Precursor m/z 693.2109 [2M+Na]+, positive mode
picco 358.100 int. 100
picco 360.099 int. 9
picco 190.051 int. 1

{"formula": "C16H18FN3O2S", "instrument": "Bruker timsTOF Pro 2", "collision_energy": "60 eV", "ccs": "250.2"}
